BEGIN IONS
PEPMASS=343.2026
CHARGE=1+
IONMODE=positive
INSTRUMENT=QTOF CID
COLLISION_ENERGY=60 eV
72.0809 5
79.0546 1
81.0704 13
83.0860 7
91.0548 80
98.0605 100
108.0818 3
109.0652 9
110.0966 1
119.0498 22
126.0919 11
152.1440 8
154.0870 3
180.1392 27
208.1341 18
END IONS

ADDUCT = [M+H]+
NEUTRAL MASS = 342.1943
PRECURSOR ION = C20H27N2O3+
FRAGMENTS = 180.1392 C11H18NO+, 98.0605 C5H8NO+, 91.0548 C7H7+
DIAGNOSTIC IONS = 91.0548 = benzyl/tropylium
FORMULA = C20H26N2O3
RDBE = 9
GROUPS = amide, benzene ring, pyrrolidine
SMILES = O=C(NC1COc2ccccc21)C1CCCCC1C(=O)N1CCCC1
